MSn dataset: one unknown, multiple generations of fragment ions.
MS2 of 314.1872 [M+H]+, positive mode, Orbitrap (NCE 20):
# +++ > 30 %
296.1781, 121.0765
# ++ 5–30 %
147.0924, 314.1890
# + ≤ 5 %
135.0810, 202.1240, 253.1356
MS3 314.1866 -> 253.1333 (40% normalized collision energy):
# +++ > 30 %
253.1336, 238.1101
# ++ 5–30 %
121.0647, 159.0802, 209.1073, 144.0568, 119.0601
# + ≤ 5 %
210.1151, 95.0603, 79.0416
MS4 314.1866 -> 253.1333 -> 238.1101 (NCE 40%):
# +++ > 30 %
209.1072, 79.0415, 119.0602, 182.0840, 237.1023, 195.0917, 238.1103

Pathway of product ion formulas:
C18H24N3O2+ -(C2H7NO)-> C16H17N2O+ -(CH3)-> C15H14N2O+
Molecular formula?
C18H23N3O2
What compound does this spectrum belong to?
1-(4-METHOXYPHENYL)-2-[4-(PYRIDIN-2-YL)PIPERAZIN-1-YL]ETHAN-1-OL
Structure, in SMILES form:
COc1ccc(C(O)CN2CCN(c3ccccn3)CC2)cc1
